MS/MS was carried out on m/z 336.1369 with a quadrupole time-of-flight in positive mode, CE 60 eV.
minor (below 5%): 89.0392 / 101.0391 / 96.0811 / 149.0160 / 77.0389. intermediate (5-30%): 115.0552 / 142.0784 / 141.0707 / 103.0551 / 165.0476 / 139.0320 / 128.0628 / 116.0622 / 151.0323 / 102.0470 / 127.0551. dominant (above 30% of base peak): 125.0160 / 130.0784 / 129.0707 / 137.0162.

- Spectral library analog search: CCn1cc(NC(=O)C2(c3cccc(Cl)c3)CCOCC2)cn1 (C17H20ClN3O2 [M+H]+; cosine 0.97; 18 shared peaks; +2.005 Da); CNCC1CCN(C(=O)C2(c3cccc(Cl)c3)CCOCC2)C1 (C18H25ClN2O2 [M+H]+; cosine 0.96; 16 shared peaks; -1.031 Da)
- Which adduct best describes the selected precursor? [M+H]+
- Possible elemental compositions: C17H14FN7 (+0.5 ppm), C18H22ClNO3 (+2.4 ppm), C14H15F2N7O (-3.0 ppm); 58 CHNOPSFCl formulas within 10 ppm
- Neutral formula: C18H22ClNO3
- Major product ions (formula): 142.0784 C11H10+; 141.0707 C11H9+; 137.0162 C8H6Cl+; 130.0784 C10H10+; 129.0707 C10H9+; 125.0160 C7H6Cl+; 115.0552 C9H7+; 103.0551 C8H7+
- What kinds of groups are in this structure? amide; alcohol; benzene ring; pyrrolidine; aryl chloride
- Which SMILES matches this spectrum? c1cc(Cl)cc(C2(C(=O)N3CC(O)C4(CC4)C3)CCOCC2)c1
